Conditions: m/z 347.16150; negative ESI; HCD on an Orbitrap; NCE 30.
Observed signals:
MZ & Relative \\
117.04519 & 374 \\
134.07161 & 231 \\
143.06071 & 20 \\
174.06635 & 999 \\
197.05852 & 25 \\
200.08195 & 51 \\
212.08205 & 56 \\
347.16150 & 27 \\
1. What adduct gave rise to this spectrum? [M-H]-
2. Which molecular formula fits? C19H20N6O
3. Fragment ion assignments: 212.08205 C12H10N3O-; 200.08195 C11H10N3O-; 174.06635 C9H8N3O-; 134.07161 C7H8N3-; 117.04519 C7H5N2-
4. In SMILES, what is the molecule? CN(C(=O)c1n[nH]c2ccccc12)C1CN(c2cc3c(nn2)CCC3)C1
